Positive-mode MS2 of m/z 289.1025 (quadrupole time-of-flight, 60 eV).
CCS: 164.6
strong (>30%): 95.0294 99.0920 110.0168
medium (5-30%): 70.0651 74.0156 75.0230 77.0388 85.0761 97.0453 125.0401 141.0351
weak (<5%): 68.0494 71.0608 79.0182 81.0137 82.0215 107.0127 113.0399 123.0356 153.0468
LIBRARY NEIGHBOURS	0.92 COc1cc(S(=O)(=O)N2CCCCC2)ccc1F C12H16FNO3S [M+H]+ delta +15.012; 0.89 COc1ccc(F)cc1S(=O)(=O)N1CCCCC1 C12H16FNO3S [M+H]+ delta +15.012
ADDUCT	[M+H]+
CANDIDATE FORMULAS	C10H22FO4PS (-2.9 ppm), C12H17FN2O3S (+2.9 ppm), C15H13F5 (+5.1 ppm); 45 CHNOPSFCl formulas within 10 ppm
FORMULA	C12H17FN2O3S
FRAGMENTS	125.0401 C7H6FO+; 110.0168 C6H3FO+; 99.0920 C5H11N2+; 95.0294 C6H4F+; 85.0761 C4H9N2+; 77.0388 C6H5+; 75.0230 C6H3+; 74.0156 C6H2+
DIAGNOSTIC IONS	77.0388 = phenyl
GROUPS	methoxy; secondary amine; sulfonamide; benzene ring; aryl fluoride
SMILES	COc1ccc(S(=O)(=O)N2CCCNCC2)cc1F
